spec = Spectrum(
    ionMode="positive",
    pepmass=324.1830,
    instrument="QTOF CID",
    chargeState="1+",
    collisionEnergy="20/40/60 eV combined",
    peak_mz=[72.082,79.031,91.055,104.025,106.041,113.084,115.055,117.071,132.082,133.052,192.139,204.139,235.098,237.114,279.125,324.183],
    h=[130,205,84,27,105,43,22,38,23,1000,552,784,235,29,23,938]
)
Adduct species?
[M+H]+
MolecularFormula:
C18H21N5O
2D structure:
O1CCN(CC)C(c2ccccc2)C1CNc1nccnc1C#N
